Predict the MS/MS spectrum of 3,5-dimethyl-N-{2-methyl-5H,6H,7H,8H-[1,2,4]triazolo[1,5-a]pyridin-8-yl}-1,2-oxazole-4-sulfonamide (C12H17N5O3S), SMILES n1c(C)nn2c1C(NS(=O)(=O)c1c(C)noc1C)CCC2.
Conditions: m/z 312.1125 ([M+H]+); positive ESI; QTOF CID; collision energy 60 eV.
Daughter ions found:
- S (above 30% of base peak): 68.0499 [C4H6N+], 136.0875 [C7H10N3+]
- M (5-30%): 69.0449, 84.0561 [C3H6N3+], 95.0606 [C5H7N2+], 96.0564 [C4H6N3+], 117.9959 [C3H4NO2S+], 123.0661 [C5H7N4+], 124.0880 [C6H10N3+]
- W (below 5%): 83.0485, 98.0595 [C5H8NO+], 108.0814, 151.0966 [C7H11N4+]
